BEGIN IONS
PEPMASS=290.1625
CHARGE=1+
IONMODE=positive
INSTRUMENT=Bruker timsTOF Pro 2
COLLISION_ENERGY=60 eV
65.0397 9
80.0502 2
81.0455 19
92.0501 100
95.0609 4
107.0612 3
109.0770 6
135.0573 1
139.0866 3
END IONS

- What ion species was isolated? [M+H]+
- Possible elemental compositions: C12H24N3O3P (-1.1 ppm), C9H22F3N5S (+1.5 ppm), C14H19N5O2 (+4.7 ppm), C11H20F5N3 (-8.7 ppm); 15 CHNOPSFCl formulas within 10 ppm
- What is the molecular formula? C14H19N5O2
- Determine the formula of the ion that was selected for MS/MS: C14H20N5O2+
- Functional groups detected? methoxy, urea, pyridine, pyrazole
- Can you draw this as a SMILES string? O=C(NCc1cnn(CCOC)c1)NCc1ccccn1
